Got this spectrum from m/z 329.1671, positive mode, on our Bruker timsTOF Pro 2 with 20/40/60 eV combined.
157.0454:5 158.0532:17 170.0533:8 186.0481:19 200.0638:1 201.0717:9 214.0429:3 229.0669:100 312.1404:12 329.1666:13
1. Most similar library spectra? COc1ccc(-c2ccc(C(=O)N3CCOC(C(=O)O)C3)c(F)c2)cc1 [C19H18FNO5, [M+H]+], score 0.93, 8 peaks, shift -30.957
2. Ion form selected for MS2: [M+H]+
3. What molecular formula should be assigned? C19H21FN2O2
4. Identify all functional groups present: amide, methoxy, primary amine, benzene ring, piperidine, aryl fluoride
5. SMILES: COc1ccc(-c2ccc(C(=O)N3CCCC(N)C3)c(F)c2)cc1
